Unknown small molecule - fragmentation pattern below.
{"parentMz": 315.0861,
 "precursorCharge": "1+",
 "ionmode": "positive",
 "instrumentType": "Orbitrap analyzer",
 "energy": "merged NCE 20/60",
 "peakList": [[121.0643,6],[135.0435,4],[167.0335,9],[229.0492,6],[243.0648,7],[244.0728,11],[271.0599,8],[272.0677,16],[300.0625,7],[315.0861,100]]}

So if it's [M+H]+, the molecule itself is 315.0861 - 1.0073 = 314.0788 Da.
Even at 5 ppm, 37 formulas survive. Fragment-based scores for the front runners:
C15H16F2O3S 0.0 ppm, 100%
C17H14O6 -0.7 ppm, 100%
C12H15ClN4O4 +2.0 ppm, 90%
Tie-break: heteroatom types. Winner C17H14O6 (-0.7 ppm, RDBE 11); runner-up C15H16F2O3S needs more element kinds.
Given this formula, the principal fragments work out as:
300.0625 C16H12O6+, loss of a methyl radical (CH3)
272.0677 C15H12O5+, loss of C2H3O
271.0599 C15H11O5+, loss of C2H4O
243.0648 C14H11O4+, loss of C3H4O2
167.0335 C8H7O4+, loss of C9H8O2
135.0435 C8H7O2+, loss of C9H8O4
Assigned: Kaempferol-7,4'-dimethyl ether / C17H14O6 / COc1ccc(-c2oc3cc(OC)cc(O)c3c(=O)c2O)cc1
